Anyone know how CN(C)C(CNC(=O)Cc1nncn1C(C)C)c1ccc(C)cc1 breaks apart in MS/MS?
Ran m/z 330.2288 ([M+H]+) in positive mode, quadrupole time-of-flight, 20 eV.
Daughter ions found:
Dominant (>30%) | 285.172 [C16H21N4O+]
Intermediate (5-30%) | 134.097 [C9H12N+]; 243.125 [C13H15N4O+]; 330.232 [C18H28N5O+]
Minor (<5%) | 205.134 [C12H17N2O+]; 313.192 [C17H23N5O+]
CCS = 180.9
